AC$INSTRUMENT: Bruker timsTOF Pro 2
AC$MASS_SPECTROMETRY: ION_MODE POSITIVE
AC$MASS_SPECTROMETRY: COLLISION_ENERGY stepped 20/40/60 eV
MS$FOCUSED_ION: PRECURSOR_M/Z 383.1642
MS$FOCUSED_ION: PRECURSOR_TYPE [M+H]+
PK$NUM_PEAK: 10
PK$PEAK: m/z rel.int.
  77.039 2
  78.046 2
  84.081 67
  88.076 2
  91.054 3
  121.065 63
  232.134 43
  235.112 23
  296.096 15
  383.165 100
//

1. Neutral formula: C18H26N2O5S
2. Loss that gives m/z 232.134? C4H9NO3S
3. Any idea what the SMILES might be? C1CC(S(=O)(=O)N2CCOCC2)CN(C(=O)Cc2ccc(OC)cc2)C1
